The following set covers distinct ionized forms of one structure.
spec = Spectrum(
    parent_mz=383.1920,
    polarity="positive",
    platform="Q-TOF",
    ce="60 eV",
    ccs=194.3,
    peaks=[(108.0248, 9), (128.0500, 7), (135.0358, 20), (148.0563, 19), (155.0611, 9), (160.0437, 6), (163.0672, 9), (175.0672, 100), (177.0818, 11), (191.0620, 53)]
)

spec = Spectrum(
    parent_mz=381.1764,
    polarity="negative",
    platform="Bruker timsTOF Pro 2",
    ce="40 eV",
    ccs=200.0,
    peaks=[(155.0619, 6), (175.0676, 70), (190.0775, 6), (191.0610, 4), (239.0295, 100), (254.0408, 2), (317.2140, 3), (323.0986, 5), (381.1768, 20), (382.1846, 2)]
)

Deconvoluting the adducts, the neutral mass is 382.1847 from 383.1920 as [M+H]+, 382.1837 from 381.1764 as [M-H]-.
1. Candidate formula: C18H27FN4O2S
2. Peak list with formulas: from the [M-H]- precursor, 323.0986 C14H16FN4O2S-; 239.0295 C10H8FN2O2S-; 175.0676 C10H8FN2-; 155.0619 C10H7N2-
3. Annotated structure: c1(-n2cc(C)cn2)ccc(S(=O)(=O)NCCN(C(C)C)C(C)C)cc1F
4. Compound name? N-{2-[bis(propan-2-yl)amino]ethyl}-3-fluoro-4-(4-methyl-1H-pyrazol-1-yl)benzene-1-sulfonamide
